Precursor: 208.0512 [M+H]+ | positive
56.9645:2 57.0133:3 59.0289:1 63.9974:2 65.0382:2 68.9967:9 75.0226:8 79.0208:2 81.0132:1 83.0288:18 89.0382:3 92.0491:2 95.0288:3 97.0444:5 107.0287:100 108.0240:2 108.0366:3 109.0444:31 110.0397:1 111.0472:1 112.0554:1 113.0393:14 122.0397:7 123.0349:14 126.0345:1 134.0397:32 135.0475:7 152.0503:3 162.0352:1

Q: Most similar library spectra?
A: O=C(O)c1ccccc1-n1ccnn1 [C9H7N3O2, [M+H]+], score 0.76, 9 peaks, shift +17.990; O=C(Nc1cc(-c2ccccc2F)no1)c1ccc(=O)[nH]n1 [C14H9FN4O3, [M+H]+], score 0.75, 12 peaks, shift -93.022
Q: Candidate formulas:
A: C9H6FN3O2 (-2.3 ppm), C12H5N3O (+3.2 ppm), C10H10NO2P (-4.8 ppm)
Q: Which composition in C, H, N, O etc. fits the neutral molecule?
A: C9H6FN3O2
Q: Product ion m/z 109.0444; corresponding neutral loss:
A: C2HN3O2
Q: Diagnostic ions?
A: 109.0444 = fluorobenzyl
Q: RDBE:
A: 8
Q: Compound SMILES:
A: O=C(O)c1cn(-c2ccc(F)cc2)nn1
Q: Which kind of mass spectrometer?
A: Orbitrap ID-X
Q: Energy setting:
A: 60% (normalized)
